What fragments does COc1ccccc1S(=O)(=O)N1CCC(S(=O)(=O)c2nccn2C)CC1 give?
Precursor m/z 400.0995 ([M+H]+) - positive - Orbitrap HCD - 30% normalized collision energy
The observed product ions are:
mz: 67.054 82.065 83.060 95.060 98.060 129.011 147.022 171.011 188.037 189.021 200.037 253.064 254.084 322.143 336.137 400.099
I: 6 4 23 78 5 31 63 24 2 38 100 2 52 3 3 16
